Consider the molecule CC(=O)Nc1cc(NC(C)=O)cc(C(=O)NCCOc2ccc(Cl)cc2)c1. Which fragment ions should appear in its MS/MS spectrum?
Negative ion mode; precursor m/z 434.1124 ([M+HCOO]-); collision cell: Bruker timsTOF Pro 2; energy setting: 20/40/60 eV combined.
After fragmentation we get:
126.996	546
176.083	101
188.084	33
218.094	173
230.094	23
260.104	446
388.107	999
